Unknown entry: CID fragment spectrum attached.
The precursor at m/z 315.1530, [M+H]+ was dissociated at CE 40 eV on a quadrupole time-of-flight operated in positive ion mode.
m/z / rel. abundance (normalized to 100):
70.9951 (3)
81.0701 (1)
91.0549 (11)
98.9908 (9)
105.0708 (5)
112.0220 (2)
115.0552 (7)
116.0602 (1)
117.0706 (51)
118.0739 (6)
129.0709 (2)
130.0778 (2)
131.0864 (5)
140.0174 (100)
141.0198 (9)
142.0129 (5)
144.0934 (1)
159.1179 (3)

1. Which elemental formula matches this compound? C18H22N2OS
2. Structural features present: amide, benzene ring, pyrrolidine, thiazole
3. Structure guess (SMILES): Cc1nc(C(=O)N2C(C)CC(c3ccccc3)C2C)c(C)s1
